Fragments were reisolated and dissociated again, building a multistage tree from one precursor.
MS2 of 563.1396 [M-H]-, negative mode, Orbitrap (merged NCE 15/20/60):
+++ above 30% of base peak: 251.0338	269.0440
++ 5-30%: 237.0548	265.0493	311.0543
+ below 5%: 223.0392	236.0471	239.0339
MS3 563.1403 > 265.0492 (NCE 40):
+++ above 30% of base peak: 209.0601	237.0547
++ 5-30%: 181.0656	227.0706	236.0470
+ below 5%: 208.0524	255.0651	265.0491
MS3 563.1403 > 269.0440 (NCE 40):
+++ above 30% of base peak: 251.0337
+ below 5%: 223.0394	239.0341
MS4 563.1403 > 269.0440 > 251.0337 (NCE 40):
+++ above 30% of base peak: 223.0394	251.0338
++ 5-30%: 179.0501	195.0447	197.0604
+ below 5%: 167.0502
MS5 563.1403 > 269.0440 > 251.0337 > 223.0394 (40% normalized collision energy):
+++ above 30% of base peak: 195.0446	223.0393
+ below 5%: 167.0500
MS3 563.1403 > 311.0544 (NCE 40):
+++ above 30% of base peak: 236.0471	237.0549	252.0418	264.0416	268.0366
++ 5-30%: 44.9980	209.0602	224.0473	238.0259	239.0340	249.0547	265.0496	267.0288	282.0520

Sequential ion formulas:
C26H27O14- -(C10H18O10)-> C16H9O4-
C26H27O14- -(C11H18O9)-> C15H9O5- -(H2O)-> C15H7O4- -(CO)-> C14H7O3-
C26H27O14- -(C9H16O8)-> C17H11O6-
{"formula": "C26H28O14", "np_class": "Polyketides > Polycyclic aromatic polyketides > Anthraquinones and anthrones", "smiles": "O=C1c2ccccc2C(=O)c2c1cc(OC1OC(COC3OCC(O)C(O)C3O)C(O)C(O)C1O)c(CO)c2O", "name": "Lucidin-3-O-primveroside", "main_genus": "Rubia"}
